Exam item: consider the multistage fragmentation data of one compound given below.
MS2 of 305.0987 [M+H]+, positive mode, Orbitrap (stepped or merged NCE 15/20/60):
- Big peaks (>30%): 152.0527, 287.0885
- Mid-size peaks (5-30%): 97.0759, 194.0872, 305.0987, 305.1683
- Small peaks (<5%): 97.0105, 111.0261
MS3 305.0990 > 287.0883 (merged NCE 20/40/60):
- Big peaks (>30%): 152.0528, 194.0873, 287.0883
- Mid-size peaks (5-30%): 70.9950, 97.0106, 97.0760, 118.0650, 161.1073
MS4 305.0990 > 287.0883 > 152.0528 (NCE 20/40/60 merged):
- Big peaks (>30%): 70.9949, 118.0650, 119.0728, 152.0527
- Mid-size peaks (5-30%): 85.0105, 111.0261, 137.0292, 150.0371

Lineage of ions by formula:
C12H21N2O3S2+ -(H2O)-> C12H19N2O2S2+ -(C4H9NO2S)-> C8H10NS+
{"formula": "C12H20N2O3S2", "smiles": "CCS(=O)(=O)N1CCN(CC(O)c2cccs2)CC1"}
